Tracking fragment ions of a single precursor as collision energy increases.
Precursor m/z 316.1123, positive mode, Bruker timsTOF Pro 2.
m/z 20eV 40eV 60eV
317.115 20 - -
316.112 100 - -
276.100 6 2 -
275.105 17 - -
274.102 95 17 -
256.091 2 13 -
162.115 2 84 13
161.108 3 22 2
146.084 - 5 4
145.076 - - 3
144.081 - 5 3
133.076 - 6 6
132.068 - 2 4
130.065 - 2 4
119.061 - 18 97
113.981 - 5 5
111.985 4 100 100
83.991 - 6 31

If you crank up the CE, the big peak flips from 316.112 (C16H18N3O2S+) to 111.985 (C4H2NOS+).
adduct	[M+H]+
fragments	274.102 C14H16N3OS+; 256.091 C14H14N3S+; 162.115 C10H14N2+; 161.108 C10H13N2+; 119.061 C7H7N2+; 111.985 C4H2NOS+; 83.991 C3H2NS+
formula	C16H17N3O2S
name	1-[3-methyl-5-(1,3-thiazole-4-carbonyl)-2,3,4,5-tetrahydro-1H-1,5-benzodiazepin-1-yl]ethan-1-one
smiles	CC(=O)N1CC(C)CN(C(=O)c2cscn2)c2ccccc21
